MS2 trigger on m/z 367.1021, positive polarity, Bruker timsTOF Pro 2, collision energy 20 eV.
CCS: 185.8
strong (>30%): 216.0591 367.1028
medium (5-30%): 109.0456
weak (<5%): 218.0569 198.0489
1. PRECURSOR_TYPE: [M+H]+
2. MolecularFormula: C18H17ClF2N2O2
3. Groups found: urea, benzene ring, morpholine, aryl fluoride, aryl chloride
4. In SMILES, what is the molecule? O=C(NCc1ccc(F)cc1)N1CCOC(c2ccc(F)c(Cl)c2)C1
